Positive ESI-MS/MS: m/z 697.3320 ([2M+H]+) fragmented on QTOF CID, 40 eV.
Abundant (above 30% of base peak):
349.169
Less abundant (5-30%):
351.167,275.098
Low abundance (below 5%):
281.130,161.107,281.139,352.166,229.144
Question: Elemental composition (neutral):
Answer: C17H24N4O2S
Question: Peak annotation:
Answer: 349.169 C17H25N4O2S+
Question: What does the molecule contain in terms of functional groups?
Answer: sulfone, pyridine, piperidine, imidazole
Question: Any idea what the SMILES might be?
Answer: CC(C)(C)S(=O)(=O)c1ccc(N2CCC(n3ccnc3)CC2)cn1
